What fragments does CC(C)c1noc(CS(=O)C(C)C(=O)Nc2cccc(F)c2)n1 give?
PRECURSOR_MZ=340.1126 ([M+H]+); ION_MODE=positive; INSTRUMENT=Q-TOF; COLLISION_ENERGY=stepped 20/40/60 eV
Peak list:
87.0194	8
88.9696	16
111.0492	7
112.0563	15
166.0674	11
167.0745	10
168.0830	16
173.0390	100
